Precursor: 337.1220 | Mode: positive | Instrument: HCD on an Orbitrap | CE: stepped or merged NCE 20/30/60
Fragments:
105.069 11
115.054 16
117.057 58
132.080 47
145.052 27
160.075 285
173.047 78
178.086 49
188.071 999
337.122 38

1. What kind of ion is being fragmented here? [M+H]+
2. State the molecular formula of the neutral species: C16H20N2O4S
3. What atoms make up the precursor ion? C16H21N2O4S+
4. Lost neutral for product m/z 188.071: C5H11NO2S
5. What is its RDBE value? 8
6. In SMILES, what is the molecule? CC1(C)C(=O)Nc2ccc(C(=O)N3CCC(S(C)(=O)=O)C3)cc21
